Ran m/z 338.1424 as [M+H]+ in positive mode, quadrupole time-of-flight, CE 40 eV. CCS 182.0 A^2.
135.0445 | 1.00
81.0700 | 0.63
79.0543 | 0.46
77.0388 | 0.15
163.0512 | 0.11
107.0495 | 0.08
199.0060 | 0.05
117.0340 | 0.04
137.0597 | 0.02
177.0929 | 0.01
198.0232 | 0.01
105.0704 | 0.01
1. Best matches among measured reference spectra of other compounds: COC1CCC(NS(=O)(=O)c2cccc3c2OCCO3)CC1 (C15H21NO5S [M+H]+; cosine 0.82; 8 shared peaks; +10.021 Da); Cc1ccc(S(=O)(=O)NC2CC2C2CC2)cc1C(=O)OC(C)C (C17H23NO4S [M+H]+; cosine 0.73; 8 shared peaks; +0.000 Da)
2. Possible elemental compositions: C7H19ClF3N9O (-0.6 ppm), C17H23NO4S (+1.0 ppm), C8H22F2N5O5P (+7.3 ppm), C13H25ClN3O3P (+8.7 ppm); 49 CHNOPSFCl formulas within 10 ppm
3. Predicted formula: C17H23NO4S
4. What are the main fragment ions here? 135.0445 C8H7O2+, 107.0495 C7H7O+, 81.0700 C6H9+, 79.0543 C6H7+, 77.0388 C6H5+
5. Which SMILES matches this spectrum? Cc1ccc(S(=O)(=O)NCC2C=CCC2)cc1C(=O)OC(C)C
